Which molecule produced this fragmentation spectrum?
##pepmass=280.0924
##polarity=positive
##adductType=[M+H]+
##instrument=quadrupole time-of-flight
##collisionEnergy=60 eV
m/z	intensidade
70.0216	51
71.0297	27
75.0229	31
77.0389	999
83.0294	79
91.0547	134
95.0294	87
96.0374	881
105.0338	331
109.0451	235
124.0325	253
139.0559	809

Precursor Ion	C13H15FN3OS+
Fragments	139.0559 C8H8FO+; 96.0374 C6H5F+; 77.0389 C6H5+
Formula	C13H14FN3OS
Smiles	COc1ccc(CSc2nc(C)cc(N)n2)cc1F
Name	2-{[(3-fluoro-4-methoxyphenyl)methyl]sulfanyl}-6-methylpyrimidin-4-amine
